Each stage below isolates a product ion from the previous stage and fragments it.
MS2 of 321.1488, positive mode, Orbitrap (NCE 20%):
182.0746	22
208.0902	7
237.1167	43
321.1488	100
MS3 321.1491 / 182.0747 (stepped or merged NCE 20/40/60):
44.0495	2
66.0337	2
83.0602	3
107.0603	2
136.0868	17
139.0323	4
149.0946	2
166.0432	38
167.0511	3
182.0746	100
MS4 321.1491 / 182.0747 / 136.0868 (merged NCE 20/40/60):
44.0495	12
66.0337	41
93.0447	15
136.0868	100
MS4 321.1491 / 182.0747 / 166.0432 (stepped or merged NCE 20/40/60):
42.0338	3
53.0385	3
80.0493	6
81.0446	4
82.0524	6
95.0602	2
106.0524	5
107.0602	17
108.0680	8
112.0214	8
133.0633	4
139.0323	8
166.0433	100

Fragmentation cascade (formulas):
C14H21N6OS+, minus C6H9N3O gives C8H12N3S+, minus CH2S gives C7H10N3+
C14H21N6OS+, minus C6H9N3O gives C8H12N3S+, minus CH4 gives C7H8N3S+
1. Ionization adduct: [M+H]+
2. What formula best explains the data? C14H20N6OS
3. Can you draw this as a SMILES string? CSc1ncc(C)c(N2CCN(Cc3noc(C)n3)CC2)n1
